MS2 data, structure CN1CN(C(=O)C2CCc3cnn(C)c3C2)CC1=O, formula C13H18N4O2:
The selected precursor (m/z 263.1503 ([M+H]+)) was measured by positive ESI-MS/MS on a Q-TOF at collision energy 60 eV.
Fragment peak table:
77.0396;9.2
93.0585;15.3 C6H7N+
94.0659;21.5 C6H8N+
95.0613;10.7 C5H7N2+
108.0818;7.9 C7H10N+
119.0608;10.2 C7H7N2+
120.0684;9.3 C7H8N2+
135.0924;100.0 C8H11N2+
Ion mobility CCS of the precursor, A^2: 165.7
